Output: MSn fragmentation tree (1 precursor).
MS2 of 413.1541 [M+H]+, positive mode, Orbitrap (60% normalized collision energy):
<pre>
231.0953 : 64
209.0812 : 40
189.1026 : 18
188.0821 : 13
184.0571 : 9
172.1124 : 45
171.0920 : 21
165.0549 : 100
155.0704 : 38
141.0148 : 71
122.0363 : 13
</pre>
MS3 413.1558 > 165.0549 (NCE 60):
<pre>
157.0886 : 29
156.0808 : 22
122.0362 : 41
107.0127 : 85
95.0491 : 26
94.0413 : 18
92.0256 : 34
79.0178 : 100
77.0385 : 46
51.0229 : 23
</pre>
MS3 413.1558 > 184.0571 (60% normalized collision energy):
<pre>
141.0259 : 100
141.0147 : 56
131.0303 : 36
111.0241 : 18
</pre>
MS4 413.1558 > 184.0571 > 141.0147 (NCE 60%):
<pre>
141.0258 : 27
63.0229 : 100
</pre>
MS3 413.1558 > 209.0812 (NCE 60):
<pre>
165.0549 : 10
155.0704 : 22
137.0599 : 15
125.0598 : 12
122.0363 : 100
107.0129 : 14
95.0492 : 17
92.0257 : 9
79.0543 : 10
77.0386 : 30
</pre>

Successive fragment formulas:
C22H25N2O4S+ -(C13H16N2OS)-> C9H9O3+
C22H25N2O4S+ -(C11H12N2S)-> C11H13O4+
- Identify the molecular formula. C22H24N2O4S
- Structure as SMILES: COc1cc(OC)cc(C(=O)OCCSc2nc(C)c3cc(C)c(C)cc3n2)c1
